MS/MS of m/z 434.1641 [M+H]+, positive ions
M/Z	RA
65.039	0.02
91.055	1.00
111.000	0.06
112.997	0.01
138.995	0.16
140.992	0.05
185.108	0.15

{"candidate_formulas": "C25H24ClN3O2 (+2.6 ppm), C13H24N9O6P (-4.4 ppm), C21H28N3O3PS (-4.8 ppm), C22H25ClF5N (-6.3 ppm), C10H22ClF6N9O (+6.5 ppm); 174 CHNOPSFCl formulas within 10 ppm", "formula": "C25H24ClN3O2", "precursor_ion": "C25H25ClN3O2+", "fragments": "185.108 C12H13N2+, 138.995 C7H4ClO+, 111.000 C6H4Cl+, 91.055 C7H7+", "smiles": "C1CC(C(=O)N(Cc2ccccc2)c2ccncc2)CCN1C(=O)c1ccc(Cl)cc1", "instrument": "Bruker timsTOF Pro 2", "collision_energy": "60 eV", "ccs": "215.0"}
